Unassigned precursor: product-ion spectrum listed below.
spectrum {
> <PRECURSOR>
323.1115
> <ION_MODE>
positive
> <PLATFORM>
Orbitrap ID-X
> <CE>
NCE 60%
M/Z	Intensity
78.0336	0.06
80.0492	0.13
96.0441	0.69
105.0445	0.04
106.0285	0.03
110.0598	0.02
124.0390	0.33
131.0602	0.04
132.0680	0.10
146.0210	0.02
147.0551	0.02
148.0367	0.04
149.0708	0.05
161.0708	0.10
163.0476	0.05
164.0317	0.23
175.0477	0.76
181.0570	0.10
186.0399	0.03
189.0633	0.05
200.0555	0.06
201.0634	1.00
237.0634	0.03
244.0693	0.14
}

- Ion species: [M+H]+
- MolecularFormula: C15H13F3N4O
- Best-matching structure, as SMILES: O=C(NC1CN(c2cc(C(F)(F)F)ccn2)C1)c1ccccn1
